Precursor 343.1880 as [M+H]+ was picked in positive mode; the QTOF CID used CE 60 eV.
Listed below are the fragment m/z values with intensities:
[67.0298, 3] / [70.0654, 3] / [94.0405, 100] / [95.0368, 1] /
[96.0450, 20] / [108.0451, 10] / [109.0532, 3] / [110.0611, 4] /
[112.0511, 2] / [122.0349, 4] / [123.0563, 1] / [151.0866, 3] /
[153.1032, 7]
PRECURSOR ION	C17H23N6O2+
FORMULA	C17H22N6O2
RDBE	10
GROUPS	amide, tertiary amine, pyridine, pyrrolidine
NAME	3-[3-({2-[(dimethylamino)methyl]pyridin-4-yl}oxy)pyrrolidine-1-carbonyl]pyrazin-2-amine
SMILES	CN(C)Cc1cc(OC2CCN(C(=O)c3nccnc3N)C2)ccn1
